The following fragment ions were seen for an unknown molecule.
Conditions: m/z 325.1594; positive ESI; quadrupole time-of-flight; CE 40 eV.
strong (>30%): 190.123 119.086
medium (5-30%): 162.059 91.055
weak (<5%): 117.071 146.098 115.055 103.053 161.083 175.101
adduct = [M+H]+
precursor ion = C16H25N2O3S+
fragments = 190.123 C12H16NO+; 162.059 C6H12NO2S+; 119.086 C9H11+
formula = C16H24N2O3S
smiles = S1(=O)(=O)CCN(CCNC(=O)Cc2ccccc2CC)CC1
